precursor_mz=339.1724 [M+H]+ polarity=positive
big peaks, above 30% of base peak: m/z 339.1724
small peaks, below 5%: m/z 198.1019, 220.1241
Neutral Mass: 338.1655
Formula: C18H19FN6
Rdbe: 12
Smiles: n1cc(C#N)ccc1N1CC2CCN(c3ncnc(CC)c3F)C2C1
Instrument: Orbitrap ID-X
Collision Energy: 20% (normalized)
